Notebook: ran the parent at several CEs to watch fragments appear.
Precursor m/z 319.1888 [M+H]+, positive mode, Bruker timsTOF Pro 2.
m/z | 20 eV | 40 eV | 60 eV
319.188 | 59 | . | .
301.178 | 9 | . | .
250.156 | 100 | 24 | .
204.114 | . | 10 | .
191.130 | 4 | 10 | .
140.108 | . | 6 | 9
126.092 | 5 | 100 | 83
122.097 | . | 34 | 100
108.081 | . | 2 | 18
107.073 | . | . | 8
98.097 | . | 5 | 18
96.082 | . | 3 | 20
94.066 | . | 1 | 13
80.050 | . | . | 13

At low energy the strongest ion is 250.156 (C13H20N3O2+), but at high energy 122.097 (C8H12N+) outgrows it.
{"fragments": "250.156 C13H20N3O2+; 204.114 C11H14N3O+; 126.092 C7H12NO+; 122.097 C8H12N+; 108.081 C7H10N+; 98.097 C6H12N+; 96.082 C6H10N+; 94.066 C6H8N+", "formula": "C15H22N6O2", "smiles": "OC1(Cc2nc(C3CC3)no2)CCCN(CCn2cncn2)C1", "name": "3-[(3-cyclopropyl-1,2,4-oxadiazol-5-yl)methyl]-1-[2-(1H-1,2,4-triazol-1-yl)ethyl]piperidin-3-ol"}
